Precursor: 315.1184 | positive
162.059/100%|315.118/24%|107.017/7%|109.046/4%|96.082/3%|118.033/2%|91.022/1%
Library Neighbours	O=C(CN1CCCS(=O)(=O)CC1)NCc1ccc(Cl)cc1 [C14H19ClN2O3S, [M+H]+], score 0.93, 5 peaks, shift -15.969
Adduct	[M+H]+
Formula	C14H19FN2O3S
Rdbe	6
Smiles	O=C(CN1CCCS(=O)(=O)CC1)NCc1ccccc1F
Instrument	Bruker timsTOF Pro 2
Collision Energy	stepped 20/40/60 eV
